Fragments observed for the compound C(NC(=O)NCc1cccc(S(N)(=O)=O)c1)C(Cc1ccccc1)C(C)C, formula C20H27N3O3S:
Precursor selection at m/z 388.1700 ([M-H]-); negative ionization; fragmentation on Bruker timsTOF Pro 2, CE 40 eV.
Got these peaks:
strong (>30%): 185.0392 [C7H9N2O2S-] 121.0777 [C7H9N2-] 211.0192
medium (5-30%): 79.9808 [H2NO2S-] 183.0233 [C7H7N2O2S-] 156.0127 [C6H6NO2S-]
weak (<5%): 388.1697 [C20H26N3O3S-] 92.0498 [C6H6N-] 147.0586
Collision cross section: 190.2
